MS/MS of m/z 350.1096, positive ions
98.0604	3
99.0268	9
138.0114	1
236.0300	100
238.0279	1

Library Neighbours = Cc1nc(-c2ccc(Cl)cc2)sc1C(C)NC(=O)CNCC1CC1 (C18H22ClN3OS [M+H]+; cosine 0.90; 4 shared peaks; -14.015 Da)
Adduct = [M+H]+
Neutral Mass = 349.1016
Formula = C17H20ClN3OS
Fragments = 236.0300 C12H11ClNS+
Rdbe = 9
Smiles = C1(C(=O)NC(C)c2sc(-c3ccc(Cl)cc3)nc2C)CCNC1
Instrument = Bruker timsTOF Pro 2
Collision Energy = 40 eV
Ccs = 196.2
